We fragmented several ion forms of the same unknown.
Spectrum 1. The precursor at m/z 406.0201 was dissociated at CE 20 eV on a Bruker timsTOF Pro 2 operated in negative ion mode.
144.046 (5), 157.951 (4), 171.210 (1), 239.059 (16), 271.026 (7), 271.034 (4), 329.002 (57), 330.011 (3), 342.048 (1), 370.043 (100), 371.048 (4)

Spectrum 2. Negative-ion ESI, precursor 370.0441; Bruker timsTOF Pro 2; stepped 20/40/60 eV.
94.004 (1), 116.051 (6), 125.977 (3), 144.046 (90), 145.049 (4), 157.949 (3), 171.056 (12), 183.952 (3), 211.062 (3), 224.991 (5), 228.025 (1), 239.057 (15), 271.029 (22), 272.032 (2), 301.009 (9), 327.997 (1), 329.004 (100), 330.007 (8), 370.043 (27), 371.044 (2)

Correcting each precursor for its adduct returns 371.0507 from 406.0201 as [M+Cl]-; 371.0514 from 370.0441 as [M-H]-.
{"formula": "C16H13N5O2S2", "fragments": "from the [M+Cl]- precursor, 370.043 C16H12N5O2S2-", "smiles": "C=CCSc1nnc(NC(=O)c2nn(-c3ccccc3)ccc2=O)s1"}
